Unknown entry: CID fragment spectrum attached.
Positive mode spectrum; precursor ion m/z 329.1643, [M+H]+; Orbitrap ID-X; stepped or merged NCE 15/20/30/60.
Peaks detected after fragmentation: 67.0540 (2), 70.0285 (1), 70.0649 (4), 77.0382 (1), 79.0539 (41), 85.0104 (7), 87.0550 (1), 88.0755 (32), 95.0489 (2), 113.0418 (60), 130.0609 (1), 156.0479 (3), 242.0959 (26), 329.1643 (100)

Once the [M+H]+ adduct is accounted for, M = 329.1643 - 1.0073 = 328.1570 Da.
For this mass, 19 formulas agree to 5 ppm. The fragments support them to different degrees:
C14H24N4O3S +0.3 ppm, 100%
C22H20N2O -1.6 ppm, 61%
C9H25ClN8OS +2.9 ppm, 73%
Annotation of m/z 130.0609 as C4H8N3O2+ requires C14H24N4O3S; C9H25ClN8OS cannot supply it.
Fragment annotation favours C14H24N4O3S, with a +0.3 ppm error and RDBE of 5.
Fragments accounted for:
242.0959 C10H16N3O2S+, loss of morpholine (C4H9NO)
156.0479 C7H10NOS+, loss of C7H15N3O2
113.0418 C6H9S+, loss of C8H16N4O3
88.0755 C4H10NO+, loss of C10H15N3O2S
85.0104 C4H5S+, loss of C10H20N4O3
70.0649 C4H8N+, loss of C10H17N3O3S
Each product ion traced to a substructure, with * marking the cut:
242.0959 *C1(CNC(=O)N2CCNC2=O)CCSCC1
156.0479 *C(=O)NCC1(*)CCSCC1
113.0418 *CC1(*)CCSCC1
88.0755 *N1CCOCC1
Output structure O=C1NCCN1C(=O)NCC1(N2CCOCC2)CCSCC1, formula C14H24N4O3S.
